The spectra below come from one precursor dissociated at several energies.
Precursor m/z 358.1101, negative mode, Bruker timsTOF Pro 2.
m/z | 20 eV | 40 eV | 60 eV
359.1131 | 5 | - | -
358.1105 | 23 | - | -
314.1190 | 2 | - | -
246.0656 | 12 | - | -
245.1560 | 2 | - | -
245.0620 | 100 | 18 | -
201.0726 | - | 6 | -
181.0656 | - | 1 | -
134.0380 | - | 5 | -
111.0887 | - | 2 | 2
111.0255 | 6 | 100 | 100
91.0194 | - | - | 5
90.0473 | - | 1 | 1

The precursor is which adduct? [M-H]-. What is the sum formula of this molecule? C19H18FNO5. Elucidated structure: O=C(O)C1COCCN1C(=O)c1cccc(COc2cccc(F)c2)c1.
